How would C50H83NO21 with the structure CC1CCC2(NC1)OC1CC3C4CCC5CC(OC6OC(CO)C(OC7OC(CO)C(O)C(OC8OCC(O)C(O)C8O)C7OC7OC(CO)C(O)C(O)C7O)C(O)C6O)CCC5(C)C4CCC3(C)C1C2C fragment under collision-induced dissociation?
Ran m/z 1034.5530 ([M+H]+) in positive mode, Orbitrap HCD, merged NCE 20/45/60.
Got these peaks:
mz,intensity
85.028,999
97.028,632
73.028,480
255.211,473
161.133,457
126.128,424
69.033,359
127.039,354
145.049,328
115.039,257
105.070,247
147.117,236
